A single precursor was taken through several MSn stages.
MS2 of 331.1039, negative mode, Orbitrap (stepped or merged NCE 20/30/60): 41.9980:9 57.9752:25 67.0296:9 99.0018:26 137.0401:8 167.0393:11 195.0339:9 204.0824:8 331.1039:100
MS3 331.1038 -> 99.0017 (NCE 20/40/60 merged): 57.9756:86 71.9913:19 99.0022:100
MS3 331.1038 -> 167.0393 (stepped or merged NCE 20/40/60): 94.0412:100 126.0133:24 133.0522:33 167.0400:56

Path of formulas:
C16H16FN4OS- -(C13H13FN2O)-> C3H3N2S-
C16H16FN4OS- -(C10H9FO)-> C6H7N4S-
Question: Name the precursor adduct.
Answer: [M-H]-
Question: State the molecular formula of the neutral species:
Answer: C16H17FN4OS
Question: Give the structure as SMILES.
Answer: Cc1nnc(N2CC(NC(=O)C3(c4ccc(F)cc4)CC3)C2)s1
